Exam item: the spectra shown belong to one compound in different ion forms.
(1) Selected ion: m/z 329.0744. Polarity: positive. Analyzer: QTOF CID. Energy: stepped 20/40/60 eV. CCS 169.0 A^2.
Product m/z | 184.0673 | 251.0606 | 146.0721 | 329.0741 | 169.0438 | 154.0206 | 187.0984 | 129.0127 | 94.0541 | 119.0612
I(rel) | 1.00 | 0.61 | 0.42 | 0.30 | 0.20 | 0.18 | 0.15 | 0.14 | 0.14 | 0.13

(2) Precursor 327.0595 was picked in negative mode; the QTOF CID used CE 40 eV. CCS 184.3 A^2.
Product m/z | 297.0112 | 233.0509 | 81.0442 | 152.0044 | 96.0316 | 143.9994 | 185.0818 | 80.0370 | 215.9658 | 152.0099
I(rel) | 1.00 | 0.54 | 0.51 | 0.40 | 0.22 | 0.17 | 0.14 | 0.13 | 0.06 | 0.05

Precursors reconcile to 328.0671 from 329.0744 as [M+H]+, 328.0668 from 327.0595 as [M-H]-.
Which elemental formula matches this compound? C12H16N4O3S2. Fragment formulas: from the [M-H]- precursor, 297.0112 C10H9N4O3S2-, 143.9994 C4H4N2O2S-, 81.0442 C4H5N2-. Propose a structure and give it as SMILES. Cc1ncc(S(=O)(=O)Nc2cccc(N=S(C)(C)=O)c2)[nH]1.
